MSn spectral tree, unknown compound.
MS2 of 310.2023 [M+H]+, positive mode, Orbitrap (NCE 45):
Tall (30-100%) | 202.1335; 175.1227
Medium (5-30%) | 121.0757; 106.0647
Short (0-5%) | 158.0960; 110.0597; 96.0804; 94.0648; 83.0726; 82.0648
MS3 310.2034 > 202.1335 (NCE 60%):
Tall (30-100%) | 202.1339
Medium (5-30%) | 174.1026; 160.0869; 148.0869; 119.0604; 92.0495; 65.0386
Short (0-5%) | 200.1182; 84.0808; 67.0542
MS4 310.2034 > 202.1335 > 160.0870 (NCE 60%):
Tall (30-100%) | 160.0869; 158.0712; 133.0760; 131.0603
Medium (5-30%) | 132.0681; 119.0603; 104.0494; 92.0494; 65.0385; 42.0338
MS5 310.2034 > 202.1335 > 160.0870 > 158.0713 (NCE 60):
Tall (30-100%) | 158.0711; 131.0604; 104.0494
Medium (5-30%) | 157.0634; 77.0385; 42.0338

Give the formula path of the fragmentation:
C18H24N5+ -(C6H8N2)-> C12H16N3+ -(C3H6)-> C9H10N3+ -(H2)-> C9H8N3+
1. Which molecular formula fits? C18H23N5
2. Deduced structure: c1ccc(CN2CCCC(Nc3ncnc4c3CCC4)C2)nc1
3. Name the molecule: N-{5H,6H,7H-CYCLOPENTA[D]PYRIMIDIN-4-YL}-1-[(PYRIDIN-2-YL)METHYL]PIPERIDIN-3-AMINE
